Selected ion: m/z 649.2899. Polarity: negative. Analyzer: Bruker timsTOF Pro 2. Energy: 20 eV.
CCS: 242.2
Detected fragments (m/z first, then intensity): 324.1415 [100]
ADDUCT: [2M-H]-
FORMULA: C17H21F2NO3
FRAGMENTS: 324.1415 C17H20F2NO3-
